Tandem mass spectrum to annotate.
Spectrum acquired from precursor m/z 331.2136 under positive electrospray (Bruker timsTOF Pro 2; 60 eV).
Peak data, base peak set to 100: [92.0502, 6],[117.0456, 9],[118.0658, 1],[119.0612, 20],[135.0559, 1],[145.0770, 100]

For [M+H]+ the neutral molecule weighs 331.2136 - 1.0073 = 330.2063.
Neutral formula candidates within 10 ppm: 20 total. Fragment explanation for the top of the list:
C11H26N10S +0.2 ppm, 21%
C18H26N4O2 +2.3 ppm, 100%
C11H23FN10O +6.9 ppm, 21%
C13H24F2N8 -8.7 ppm, 21%
C23H26N2 -9.9 ppm, 99%
The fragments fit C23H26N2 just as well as C18H26N4O2, but the true formula is C18H26N4O2 (+2.3 ppm, RDBE 8).
MS2 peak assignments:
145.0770 C9H9N2+, loss of C9H18N2O2
119.0612 C7H7N2+, loss of C11H20N2O2
117.0456 C7H5N2+, loss of C11H22N2O2
92.0502 C6H6N+, loss of C12H21N3O2
The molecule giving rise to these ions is C(NC(=O)N1CCOCC1CC(C)C)c1cn2c(C)cccc2n1 (C18H26N4O2).
